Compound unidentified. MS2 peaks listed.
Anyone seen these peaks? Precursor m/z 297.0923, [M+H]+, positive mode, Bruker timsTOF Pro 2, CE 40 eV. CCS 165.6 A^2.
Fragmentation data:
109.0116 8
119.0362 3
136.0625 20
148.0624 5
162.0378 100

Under [M+H]+, neutral M equals 297.0923 - 1.0073 = 296.0850 Da.
Of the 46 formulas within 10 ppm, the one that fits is C14H12N6S (+2.1 ppm, RDBE 12).
Candidate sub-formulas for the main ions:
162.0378 C9H8NS+, loss of C5H5N5
148.0624 C6H6N5+, loss of C8H7NS
136.0625 C5H6N5+, loss of C9H7NS; protonated adenine
The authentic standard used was N-[2-(1,3-benzothiazol-2-yl)ethyl]-7H-purin-6-amine, C14H12N6S, SMILES c1ccc2sc(CCNc3ncnc4nc[nH]c34)nc2c1.
